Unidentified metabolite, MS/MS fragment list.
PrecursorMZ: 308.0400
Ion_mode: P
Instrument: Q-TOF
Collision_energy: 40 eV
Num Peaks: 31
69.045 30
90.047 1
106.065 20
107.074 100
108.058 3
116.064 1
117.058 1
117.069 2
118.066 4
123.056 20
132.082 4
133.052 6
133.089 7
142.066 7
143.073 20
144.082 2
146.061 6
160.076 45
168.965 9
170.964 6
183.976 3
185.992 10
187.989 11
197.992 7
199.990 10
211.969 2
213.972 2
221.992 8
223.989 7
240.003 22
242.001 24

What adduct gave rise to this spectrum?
[M+H]+
For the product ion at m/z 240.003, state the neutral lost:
C3H4N2
Formula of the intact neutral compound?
C13H14BrN3O
Note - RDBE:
8
Best-matching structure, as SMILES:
Cc1ccc(Br)cc1NC(=O)CCn1cccn1
What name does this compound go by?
N-(5-bromo-2-methylphenyl)-3-(1H-pyrazol-1-yl)propanamide
